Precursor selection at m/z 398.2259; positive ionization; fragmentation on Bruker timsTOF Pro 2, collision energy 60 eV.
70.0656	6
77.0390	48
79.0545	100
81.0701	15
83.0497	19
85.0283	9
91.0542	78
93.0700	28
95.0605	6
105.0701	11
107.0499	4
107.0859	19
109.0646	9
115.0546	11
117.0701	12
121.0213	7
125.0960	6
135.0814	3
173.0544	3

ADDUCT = [M+H]+
CANDIDATE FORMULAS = C18H34F2NO4P (-1.8 ppm), C19H34ClF2NO3 (-2.3 ppm), C20H29F2N3O3 (+2.3 ppm); 55 CHNOPSFCl formulas within 10 ppm
FORMULA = C20H29F2N3O3
PRECURSOR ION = C20H30F2N3O3+
FRAGMENTS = 107.0859 C8H11+, 93.0700 C7H9+, 91.0542 C7H7+, 79.0545 C6H7+, 77.0390 C6H5+
GROUPS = amide
SMILES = CC(C)(C)OC1CC(CC(=O)NC2(c3noc(C(F)F)n3)CCC2)C12CCC2
